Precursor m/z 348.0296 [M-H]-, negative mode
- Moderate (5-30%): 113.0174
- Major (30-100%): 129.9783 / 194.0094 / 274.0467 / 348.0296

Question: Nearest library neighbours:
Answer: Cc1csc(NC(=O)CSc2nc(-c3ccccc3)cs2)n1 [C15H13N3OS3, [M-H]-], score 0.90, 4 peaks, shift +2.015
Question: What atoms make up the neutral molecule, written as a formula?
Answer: C15H15N3OS3
Question: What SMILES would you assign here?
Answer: Cc1csc(SCC(=O)Nc2sc3c(c2C#N)CCCC3)n1
Question: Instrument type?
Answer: Orbitrap ID-X
Question: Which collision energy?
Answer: NCE 30
